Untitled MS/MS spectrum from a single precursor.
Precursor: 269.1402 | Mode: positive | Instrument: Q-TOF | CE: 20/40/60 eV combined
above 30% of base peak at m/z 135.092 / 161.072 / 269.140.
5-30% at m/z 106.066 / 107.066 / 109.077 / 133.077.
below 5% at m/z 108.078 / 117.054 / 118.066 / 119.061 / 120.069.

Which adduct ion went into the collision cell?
[M+H]+
What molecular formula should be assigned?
C15H16N4O
Report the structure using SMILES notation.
Cc1cnc2c(c1)N(C(=O)C(C)c1cnccn1)CC2
Proper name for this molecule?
1-{6-methyl-1H,2H,3H-pyrrolo[3,2-b]pyridin-1-yl}-2-(pyrazin-2-yl)propan-1-one
